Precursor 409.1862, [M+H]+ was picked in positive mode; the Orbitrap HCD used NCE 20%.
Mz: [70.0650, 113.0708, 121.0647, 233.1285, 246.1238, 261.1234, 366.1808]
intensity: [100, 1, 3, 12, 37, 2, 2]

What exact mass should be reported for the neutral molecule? 408.1798
Formula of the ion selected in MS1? C22H25N4O4+
Determine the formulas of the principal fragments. 246.1238 C13H16N3O2+; 233.1285 C13H17N2O2+; 70.0650 C4H8N+
Determine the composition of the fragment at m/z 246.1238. C13H16N3O2+
Anyone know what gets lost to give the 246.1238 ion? C9H9NO2
Are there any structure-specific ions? 70.0650 = pyrrolinium (proline/pyrrolidine immonium)
Best-fit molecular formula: C22H24N4O4
How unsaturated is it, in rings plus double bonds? 13
Which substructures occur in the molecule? methoxy; urea; benzene ring; pyrrolidine
What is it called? 2-[3-(4-METHOXYPHENYL)-1,2,4-OXADIAZOL-5-YL]-N-[(3-METHOXYPHENYL)METHYL]PYRROLIDINE-1-CARBOXAMIDE
Structure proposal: COc1ccc(-c2noc(C3CCCN3C(=O)NCc3cccc(OC)c3)n2)cc1
